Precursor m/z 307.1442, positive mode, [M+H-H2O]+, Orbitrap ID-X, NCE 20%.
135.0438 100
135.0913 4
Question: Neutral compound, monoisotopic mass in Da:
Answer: 324.1474
Question: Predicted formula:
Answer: C19H20N2O3
Question: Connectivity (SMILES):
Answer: CCC1=NN(C(=O)c2ccc(OC)cc2)C(O)(c2ccccc2)C1
